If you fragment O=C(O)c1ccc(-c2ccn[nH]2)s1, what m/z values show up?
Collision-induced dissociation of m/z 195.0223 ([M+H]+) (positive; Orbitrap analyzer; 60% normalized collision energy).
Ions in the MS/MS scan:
42.0337 7
44.9792 6
53.0383 12
80.0491 100
82.9946 10 C4H3S+
84.0024 5 C4H4S+
90.0334 6
91.0413 6
97.0103 92
105.0443 15
106.0521 9
107.0600 9
110.0055 23
118.0522 28
121.0102 12
122.0055 8
124.0211 34
134.0056 5 C7H4NS+
150.0242 11 C7H6N2S+
151.0320 6 C7H7N2S+
